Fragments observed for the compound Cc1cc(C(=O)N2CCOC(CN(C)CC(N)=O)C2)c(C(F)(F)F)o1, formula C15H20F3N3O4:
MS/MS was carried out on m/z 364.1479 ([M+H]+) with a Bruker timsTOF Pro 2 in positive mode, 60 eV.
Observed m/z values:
strong (>30%): 101.020 [C5H3F2+] 121.026 [C5H4F3+] 149.021 [C6H4F3O+] 177.016 [C7H4F3O2+]
medium (5-30%): 70.065 [C4H8N+] 82.065 [C5H8N+] 84.081 [C5H10N+] 99.025 127.019 134.024 [C7H4NO2+] 150.030 154.031
